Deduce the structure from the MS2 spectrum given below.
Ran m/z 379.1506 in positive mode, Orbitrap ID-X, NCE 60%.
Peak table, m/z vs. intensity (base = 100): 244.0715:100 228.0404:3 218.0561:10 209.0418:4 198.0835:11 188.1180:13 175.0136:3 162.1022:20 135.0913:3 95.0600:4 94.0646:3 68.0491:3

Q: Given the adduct [M+H]+, what is the neutral mass? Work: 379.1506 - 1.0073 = 378.1433 Da.
The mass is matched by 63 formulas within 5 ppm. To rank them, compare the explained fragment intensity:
C15H22F3N4O2P +0.2 ppm, 100%
C16H22ClF3N4O -0.3 ppm, 100%
C17H20F2N6S -1.3 ppm, 100%
C14H19ClN10O +0.4 ppm, 94%
C19H18N6O3 -1.9 ppm, 94%
Tie-break: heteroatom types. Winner C17H20F2N6S (-1.3 ppm, RDBE 10); runner-up C15H22F3N4O2P needs more element kinds.
Given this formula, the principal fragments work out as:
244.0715 C10H12F2N3S+, loss of C7H9N3
218.0561 C8H10F2N3S+, loss of C9H11N3
198.0835 C9H10F2N3+, loss of C8H11N3S
188.1180 C11H14N3+, loss of C6H7F2N3S
162.1022 C9H12N3+, loss of C8H9F2N3S
Solution: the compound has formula C17H20F2N6S and SMILES CSc1nc(C(F)F)cc(N2CCN(c3ccnc(C4CC4)n3)CC2)n1.
